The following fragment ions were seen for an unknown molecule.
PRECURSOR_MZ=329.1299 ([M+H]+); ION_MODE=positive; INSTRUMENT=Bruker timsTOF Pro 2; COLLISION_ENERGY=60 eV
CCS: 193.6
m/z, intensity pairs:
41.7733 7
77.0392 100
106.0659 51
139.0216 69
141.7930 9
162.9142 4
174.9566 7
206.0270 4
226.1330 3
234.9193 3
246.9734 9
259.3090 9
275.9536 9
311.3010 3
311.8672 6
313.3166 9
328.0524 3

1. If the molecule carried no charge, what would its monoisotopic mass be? 328.1223
2. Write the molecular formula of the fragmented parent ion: C18H18FN2O3+
3. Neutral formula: C18H17FN2O3
4. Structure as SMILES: Cc1ccc(C(=O)NC2CC2)cc1NC(=O)c1c(O)cccc1F
